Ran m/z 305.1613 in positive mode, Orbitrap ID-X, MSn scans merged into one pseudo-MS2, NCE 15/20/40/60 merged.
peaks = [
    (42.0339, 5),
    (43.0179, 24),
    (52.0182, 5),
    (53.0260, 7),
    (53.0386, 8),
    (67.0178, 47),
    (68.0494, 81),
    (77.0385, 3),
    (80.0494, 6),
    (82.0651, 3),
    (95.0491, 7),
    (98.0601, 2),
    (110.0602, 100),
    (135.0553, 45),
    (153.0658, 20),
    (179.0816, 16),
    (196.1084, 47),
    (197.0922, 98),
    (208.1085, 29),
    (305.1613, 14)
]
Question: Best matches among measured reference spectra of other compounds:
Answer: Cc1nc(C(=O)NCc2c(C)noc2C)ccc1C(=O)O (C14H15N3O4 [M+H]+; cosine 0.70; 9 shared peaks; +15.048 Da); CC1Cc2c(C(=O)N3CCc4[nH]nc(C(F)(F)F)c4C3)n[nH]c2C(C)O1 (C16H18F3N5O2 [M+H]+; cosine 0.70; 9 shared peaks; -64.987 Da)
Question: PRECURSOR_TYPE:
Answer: [M+H]+
Question: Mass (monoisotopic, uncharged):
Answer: 304.1535
Question: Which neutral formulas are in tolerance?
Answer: C10H23F3N4OS (-1.5 ppm), C15H20N4O3 (+1.6 ppm), C12H24ClF3N2O (+3.6 ppm), C13H25N2O4P (-3.8 ppm), C11H24F3N2O2P (+4.2 ppm); 12 CHNOPSFCl formulas within 5 ppm
Question: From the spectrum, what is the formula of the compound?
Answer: C15H20N4O3
Question: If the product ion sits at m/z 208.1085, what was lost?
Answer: C5H7NO
Question: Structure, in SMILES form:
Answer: Cc1noc(C)c1CNC(=O)c1n[nH]c2c1CC(C)OC2C
